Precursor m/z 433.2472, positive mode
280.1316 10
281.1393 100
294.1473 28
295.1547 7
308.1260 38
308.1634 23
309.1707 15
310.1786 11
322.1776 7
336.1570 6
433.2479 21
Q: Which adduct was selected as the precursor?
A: [M+H]+
Q: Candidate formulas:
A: C13H37N8O4PS (+0.7 ppm), C18H38ClFN2O6 (-0.7 ppm), C19H36N4O5S (-1.7 ppm), C17H33ClF4N6 (+1.8 ppm), C23H28N8O (+3.0 ppm); 46 CHNOPSFCl formulas within 5 ppm
Q: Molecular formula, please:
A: C23H28N8O
Q: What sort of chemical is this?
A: Organoheterocyclic compounds / Pyrrolopyridines
Q: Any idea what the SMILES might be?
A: CCn1c(C(=O)N(C2CC2)C2CC2)cc2c3c(ncn3C)c(Nc3cc(C)n(C)n3)nc21
Q: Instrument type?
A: Orbitrap ID-X
Q: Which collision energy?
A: NCE 60
